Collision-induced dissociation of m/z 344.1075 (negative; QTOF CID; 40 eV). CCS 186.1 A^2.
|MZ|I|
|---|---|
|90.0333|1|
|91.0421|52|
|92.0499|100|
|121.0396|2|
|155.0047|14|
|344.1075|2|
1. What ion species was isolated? [M-H]-
2. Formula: C17H19N3O3S
3. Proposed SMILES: O=C(c1ccccn1)N1CCCC(S(=O)(=O)Nc2ccccc2)C1
